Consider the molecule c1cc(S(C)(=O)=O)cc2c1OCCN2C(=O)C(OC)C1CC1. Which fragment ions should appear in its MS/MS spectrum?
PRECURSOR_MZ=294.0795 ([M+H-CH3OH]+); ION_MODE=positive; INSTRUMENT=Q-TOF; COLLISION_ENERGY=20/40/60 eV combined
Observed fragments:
large: [101.0423 / 215.0950 [C13H13NO2+] / 294.0807 [C14H16NO4S+]]
medium: [172.0769 [C11H10NO+] / 186.0925 [C12H12NO+] / 187.0998 [C12H13NO+] / 200.0714 [C12H10NO2+] / 214.0873 [C13H12NO2+]]
CCS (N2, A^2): 163.7
